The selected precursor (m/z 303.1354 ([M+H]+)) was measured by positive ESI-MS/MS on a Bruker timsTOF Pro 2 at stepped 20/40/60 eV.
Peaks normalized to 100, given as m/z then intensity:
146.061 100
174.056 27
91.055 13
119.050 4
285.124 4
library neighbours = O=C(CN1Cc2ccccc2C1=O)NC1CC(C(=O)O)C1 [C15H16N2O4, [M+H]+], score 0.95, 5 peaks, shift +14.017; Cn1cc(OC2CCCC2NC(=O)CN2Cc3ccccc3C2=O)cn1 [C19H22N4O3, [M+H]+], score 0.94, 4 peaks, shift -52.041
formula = C16H18N2O4
fragments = 285.124 C16H17N2O3+; 174.056 C10H8NO2+; 146.061 C9H8NO+; 119.050 C8H7O+; 91.055 C7H7+
neutral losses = H2O (water) to 285.124
diagnostic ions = 91.055 = benzyl/tropylium
smiles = O=C(O)CC1CCCN1C(=O)CN1Cc2ccccc2C1=O
name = 2-{1-[2-(1-oxo-2,3-dihydro-1H-isoindol-2-yl)acetyl]pyrrolidin-2-yl}acetic acid
